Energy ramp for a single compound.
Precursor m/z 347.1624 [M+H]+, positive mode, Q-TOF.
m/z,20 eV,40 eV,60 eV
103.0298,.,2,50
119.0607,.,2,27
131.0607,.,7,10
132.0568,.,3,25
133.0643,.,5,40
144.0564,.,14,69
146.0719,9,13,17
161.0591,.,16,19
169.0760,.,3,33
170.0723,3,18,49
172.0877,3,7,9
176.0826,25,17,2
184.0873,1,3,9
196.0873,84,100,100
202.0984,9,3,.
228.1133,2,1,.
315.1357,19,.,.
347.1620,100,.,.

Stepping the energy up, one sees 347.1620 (C19H19N6O+) lose its lead to 196.0873 (C12H10N3+).
formula	C19H18N6O
smiles	COC1CC(c2nc(-c3cccnc3)c[nH]2)N(c2ncccc2C#N)C1
